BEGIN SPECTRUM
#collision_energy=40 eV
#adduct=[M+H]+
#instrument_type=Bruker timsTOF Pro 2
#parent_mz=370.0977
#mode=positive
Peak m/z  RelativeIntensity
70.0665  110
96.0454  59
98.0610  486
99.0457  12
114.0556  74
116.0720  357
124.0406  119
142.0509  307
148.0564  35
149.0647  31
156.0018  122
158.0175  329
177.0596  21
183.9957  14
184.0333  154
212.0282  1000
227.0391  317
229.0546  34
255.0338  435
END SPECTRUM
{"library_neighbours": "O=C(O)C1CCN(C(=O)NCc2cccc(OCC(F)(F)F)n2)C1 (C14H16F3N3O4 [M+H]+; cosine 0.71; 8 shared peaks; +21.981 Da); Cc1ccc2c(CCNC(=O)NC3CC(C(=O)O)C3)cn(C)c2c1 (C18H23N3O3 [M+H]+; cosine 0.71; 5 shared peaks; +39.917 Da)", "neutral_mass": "369.0892", "formula": "C16H17ClFN3O4", "fragments": "255.0338 C11H9ClFN2O2+, 212.0282 C10H8ClFNO+, 158.0175 C7H6ClFN+, 116.0720 C5H10NO2+, 98.0610 C5H8NO+", "diagnostic_ions": "70.0665 = pyrrolinium (proline/pyrrolidine immonium)", "groups": "carboxylic acid, lactam, urea, benzene ring, pyrrolidine, aryl fluoride, aryl chloride", "smiles": "O=C(O)C1CCN(C(=O)NC2CCN(c3ccc(F)c(Cl)c3)C2=O)C1"}
